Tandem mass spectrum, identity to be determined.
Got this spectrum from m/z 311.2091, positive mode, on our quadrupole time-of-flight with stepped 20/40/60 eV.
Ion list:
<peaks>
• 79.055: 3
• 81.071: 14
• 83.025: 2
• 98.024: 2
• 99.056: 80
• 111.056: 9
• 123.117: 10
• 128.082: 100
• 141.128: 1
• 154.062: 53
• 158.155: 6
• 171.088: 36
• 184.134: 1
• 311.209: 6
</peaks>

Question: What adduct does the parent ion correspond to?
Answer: [M+H]+
Question: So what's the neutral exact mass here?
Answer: 310.2005
Question: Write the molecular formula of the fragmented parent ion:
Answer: C15H27N4O3+
Question: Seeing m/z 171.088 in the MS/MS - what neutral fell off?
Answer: C9H16O
Question: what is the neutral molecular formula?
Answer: C15H26N4O3
Question: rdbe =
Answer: 5
Question: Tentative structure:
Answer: Cc1noc(CCNC(=O)NC(C)(CO)C2CCCCC2)n1
